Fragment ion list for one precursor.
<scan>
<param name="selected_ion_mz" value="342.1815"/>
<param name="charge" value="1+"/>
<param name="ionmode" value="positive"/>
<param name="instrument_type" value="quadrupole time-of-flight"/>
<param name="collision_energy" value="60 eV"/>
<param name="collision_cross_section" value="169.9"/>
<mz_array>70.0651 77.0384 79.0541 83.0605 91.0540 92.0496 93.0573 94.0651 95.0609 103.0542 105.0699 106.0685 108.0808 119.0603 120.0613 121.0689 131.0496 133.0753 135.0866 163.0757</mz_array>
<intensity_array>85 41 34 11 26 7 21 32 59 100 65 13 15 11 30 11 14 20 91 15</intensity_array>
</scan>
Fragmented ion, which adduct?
[M+H]+
Fragment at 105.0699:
C8H9+
Characteristic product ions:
91.0540 = benzyl/tropylium, 77.0384 = phenyl, 70.0651 = pyrrolinium (proline/pyrrolidine immonium)
Proposed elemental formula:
C19H23N3O3
Ring/double-bond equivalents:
10
What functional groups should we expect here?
amide, methoxy, benzene ring, pyrrolidine, pyrazole
Identify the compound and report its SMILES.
C1(C(=O)N2CCCC2c2cnn(C)c2)COc2c(cccc2OC)C1
